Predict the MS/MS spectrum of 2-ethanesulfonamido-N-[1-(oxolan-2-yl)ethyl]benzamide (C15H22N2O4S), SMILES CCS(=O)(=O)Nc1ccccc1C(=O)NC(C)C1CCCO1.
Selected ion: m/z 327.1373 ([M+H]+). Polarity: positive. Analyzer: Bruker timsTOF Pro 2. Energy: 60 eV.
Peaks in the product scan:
large	110.007 [C5H4NS+]; 119.038 [C7H5NO+]; 120.045 [C7H6NO+]; 165.997 [C7H4NO2S+]
medium	82.996; 90.035 [C6H4N+]; 92.027 [C6H4O+]; 92.051 [C6H6N+]
CCS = 169.3
